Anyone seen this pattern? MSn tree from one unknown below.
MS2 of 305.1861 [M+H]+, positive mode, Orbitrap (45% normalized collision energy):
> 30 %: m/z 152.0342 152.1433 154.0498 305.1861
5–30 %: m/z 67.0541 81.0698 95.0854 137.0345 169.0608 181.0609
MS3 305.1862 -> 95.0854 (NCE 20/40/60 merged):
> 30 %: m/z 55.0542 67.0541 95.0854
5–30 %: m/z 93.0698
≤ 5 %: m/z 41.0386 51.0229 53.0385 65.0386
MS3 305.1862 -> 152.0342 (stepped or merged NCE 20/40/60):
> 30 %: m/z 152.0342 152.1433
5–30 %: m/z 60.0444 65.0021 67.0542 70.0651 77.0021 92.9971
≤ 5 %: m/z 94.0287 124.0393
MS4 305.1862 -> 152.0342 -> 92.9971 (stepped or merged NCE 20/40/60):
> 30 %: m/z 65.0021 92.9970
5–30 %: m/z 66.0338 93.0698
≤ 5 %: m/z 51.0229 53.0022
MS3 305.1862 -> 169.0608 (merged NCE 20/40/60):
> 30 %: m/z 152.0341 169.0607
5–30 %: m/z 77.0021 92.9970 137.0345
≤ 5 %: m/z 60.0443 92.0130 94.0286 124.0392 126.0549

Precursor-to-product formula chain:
C17H25N2O3+ -(C10H14N2O3)-> C7H11+
C17H25N2O3+ -(C10H19N)-> C7H6NO3+ -(C2H5NO)-> C5HO2+
C17H25N2O3+ -(C10H16)-> C7H9N2O3+
- What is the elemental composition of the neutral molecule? C17H24N2O3
- Translate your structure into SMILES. COc1cc(=O)[nH]cc1C(=O)N1CCCC1C1CCCCC1
- Which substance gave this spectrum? 5-(2-cyclohexylpyrrolidine-1-carbonyl)-4-methoxy-1,2-dihydropyridin-2-one
